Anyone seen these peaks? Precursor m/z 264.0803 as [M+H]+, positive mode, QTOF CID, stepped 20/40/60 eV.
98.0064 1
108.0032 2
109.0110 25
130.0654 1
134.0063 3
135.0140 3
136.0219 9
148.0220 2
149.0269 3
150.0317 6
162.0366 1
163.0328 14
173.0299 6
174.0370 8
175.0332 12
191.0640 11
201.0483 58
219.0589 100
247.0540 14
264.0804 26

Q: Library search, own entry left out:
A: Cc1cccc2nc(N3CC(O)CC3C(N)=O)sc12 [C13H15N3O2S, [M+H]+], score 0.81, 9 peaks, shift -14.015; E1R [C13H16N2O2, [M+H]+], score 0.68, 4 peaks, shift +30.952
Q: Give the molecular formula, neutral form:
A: C12H13N3O2S
Q: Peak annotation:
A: 247.0540 C12H11N2O2S+; 219.0589 C11H11N2OS+; 201.0483 C11H9N2S+
Q: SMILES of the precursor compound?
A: OC1CC(C(N)=O)N(c2nc3ccccc3s2)C1
Q: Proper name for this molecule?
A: (2S,4R)-1-(1,3-benzothiazol-2-yl)-4-hydroxypyrrolidine-2-carboxamide
